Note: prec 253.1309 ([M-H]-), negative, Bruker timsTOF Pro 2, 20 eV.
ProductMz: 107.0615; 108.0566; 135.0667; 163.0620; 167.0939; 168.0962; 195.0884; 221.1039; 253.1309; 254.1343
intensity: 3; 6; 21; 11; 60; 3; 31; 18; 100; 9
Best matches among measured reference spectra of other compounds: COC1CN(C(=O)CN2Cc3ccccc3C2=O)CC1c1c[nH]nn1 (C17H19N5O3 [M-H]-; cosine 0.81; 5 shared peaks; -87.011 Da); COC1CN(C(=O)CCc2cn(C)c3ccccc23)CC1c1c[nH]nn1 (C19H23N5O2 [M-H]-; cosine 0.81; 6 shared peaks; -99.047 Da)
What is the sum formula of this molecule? C11H18N4O3
Parent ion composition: C11H17N4O3-
Main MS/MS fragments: 195.0884 C8H11N4O2-; 167.0939 C7H11N4O-; 135.0667 C6H7N4-
What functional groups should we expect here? amide, alcohol, methoxy, pyrrolidine
What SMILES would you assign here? COC1CN(C(=O)C(C)(C)O)CC1c1c[nH]nn1
Any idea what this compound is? 2-hydroxy-1-[(3S,4S)-3-methoxy-4-(1H-1,2,3-triazol-4-yl)pyrrolidin-1-yl]-2-methylpropan-1-one
